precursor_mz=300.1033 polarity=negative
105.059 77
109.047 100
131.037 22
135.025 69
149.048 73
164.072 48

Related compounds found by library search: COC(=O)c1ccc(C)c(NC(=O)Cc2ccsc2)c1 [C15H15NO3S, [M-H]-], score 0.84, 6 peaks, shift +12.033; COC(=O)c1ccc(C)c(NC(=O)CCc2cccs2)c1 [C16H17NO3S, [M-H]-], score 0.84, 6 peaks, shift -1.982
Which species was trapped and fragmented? [M-H]-
Formula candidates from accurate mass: C17H16FNO3 (-2.8 ppm), C15H15F4NO (+5.3 ppm), C13H12FN7O (+6.1 ppm); 41 CHNOPSFCl formulas within 10 ppm
What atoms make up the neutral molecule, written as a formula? C17H16FNO3
Parent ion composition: C17H15FNO3-
What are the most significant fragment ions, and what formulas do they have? 164.072 C9H10NO2-; 149.048 C8H7NO2-; 135.025 C8H4FO-; 109.047 C7H6F-; 105.059 C7H7N-
SMILES: c1(C(=O)OC)ccc(C)c(NC(=O)Cc2ccc(F)cc2)c1
Instrument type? Bruker timsTOF Pro 2
CE: 40 eV
Collision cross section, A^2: 175.3
